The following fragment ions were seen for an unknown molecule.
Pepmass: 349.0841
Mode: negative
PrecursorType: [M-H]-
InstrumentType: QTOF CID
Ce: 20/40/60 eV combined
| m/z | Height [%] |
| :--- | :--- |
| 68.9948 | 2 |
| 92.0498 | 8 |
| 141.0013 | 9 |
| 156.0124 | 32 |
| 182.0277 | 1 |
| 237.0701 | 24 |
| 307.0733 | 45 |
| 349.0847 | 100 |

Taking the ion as [M-H]-, the neutral mass is 349.0841 + 1.0073 = 350.0914 Da.
A 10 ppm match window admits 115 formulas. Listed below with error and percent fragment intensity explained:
C12H11F5N6O -0.2 ppm, 100%
C14H17F3N2O3S +0.5 ppm, 100%
C10H19N6O4PS -3.5 ppm, 100%
Equally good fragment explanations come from C14H17F3N2O3S and C12H11F5N6O. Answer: C14H17F3N2O3S, with +0.5 ppm error and RDBE 6.
Proposed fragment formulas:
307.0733 C12H14F3N2O2S-, loss of ketene (C2H2O)
237.0701 C11H13N2O2S-, loss of C3H3F3O
156.0124 C6H6NO2S-, loss of C8H10F3NO
141.0013 C6H5O2S-, loss of C8H11F3N2O
92.0498 C6H6N-, loss of C8H10F3NO3S
Bond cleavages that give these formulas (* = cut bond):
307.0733 *N1CC(NS(=O)(=O)c2ccccc2)CCC1C(F)(F)F
237.0701 *C1CCC(NS(=O)(=O)c2ccccc2)CN1*
156.0124 *NS(=O)(=O)c1ccccc1
141.0013 *S(=O)(=O)c1ccccc1
Identified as N-[1-acetyl-6-(trifluoromethyl)piperidin-3-yl]benzenesulfonamide (C14H17F3N2O3S); SMILES: CC(=O)N1CC(NS(=O)(=O)c2ccccc2)CCC1C(F)(F)F
